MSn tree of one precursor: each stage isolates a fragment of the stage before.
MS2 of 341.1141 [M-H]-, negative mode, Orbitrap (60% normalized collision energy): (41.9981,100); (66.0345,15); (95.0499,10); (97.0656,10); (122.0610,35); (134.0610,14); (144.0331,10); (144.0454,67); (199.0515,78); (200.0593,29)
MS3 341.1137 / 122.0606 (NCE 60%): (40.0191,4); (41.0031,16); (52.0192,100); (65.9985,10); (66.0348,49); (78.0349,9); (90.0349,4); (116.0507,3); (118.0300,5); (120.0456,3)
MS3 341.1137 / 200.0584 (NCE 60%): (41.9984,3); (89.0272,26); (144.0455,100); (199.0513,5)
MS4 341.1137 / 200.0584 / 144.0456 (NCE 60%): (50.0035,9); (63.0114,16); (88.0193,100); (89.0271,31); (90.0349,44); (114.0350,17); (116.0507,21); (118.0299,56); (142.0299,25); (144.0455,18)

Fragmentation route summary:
C18H17N2O5-, minus C11H9NO4 gives C7H8NO-
C18H17N2O5-, minus C7H9O3 gives C11H8N2O2-, minus C2H2NO gives C9H6NO-
1. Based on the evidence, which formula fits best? C18H18N2O5
2. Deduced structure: C(=O)(O)C(NC(=O)c1noc2c1CCCC2)c1ccc2c(c1)CCO2
